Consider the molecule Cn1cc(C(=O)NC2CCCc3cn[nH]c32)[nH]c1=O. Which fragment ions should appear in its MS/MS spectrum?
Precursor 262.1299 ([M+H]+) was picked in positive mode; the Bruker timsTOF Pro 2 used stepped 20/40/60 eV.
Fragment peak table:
77.0392 5
80.0501 3
94.0656 12
104.0499 2
121.0766 100
125.0349 9
CCS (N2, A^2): 158.9
